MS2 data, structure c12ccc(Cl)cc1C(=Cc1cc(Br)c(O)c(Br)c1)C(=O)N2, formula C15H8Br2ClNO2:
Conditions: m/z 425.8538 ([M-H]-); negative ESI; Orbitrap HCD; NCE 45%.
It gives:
78.9184; 1.00 "Br-" | 345.9260; 0.13 "C15H6BrClNO2-" | 346.9333; 0.12 "C15H7BrClNO2-" | 425.8522; 0.17 "C15H7Br2ClNO2-"
